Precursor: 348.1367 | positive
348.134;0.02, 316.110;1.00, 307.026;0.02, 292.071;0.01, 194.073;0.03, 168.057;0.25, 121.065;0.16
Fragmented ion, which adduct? [M+H]+. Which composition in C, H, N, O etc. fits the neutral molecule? C19H22ClNO3. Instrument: Orbitrap ID-X. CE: NCE 15%.
